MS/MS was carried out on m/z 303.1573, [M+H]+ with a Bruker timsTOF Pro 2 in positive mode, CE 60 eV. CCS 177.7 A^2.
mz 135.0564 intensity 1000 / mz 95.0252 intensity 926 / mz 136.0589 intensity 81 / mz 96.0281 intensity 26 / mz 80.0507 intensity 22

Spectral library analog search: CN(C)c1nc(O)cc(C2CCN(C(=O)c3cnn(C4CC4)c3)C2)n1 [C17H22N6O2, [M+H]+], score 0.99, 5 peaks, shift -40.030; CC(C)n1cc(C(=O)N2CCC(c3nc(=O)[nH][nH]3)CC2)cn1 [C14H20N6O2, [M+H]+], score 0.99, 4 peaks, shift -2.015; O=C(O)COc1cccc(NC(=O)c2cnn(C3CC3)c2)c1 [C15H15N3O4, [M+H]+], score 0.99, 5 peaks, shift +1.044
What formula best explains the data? C14H18N6O2
Annotate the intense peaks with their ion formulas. 135.0564 C7H7N2O+; 95.0252 C4H3N2O+
Can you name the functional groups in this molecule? amide; piperidine; pyrazole
Give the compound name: 5-[1-(1-cyclopropyl-1H-pyrazole-4-carbonyl)piperidin-4-yl]-2,3-dihydro-1H-1,2,4-triazol-3-one
What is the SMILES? O=C(c1cnn(C2CC2)c1)N1CCC(c2nc(=O)[nH][nH]2)CC1
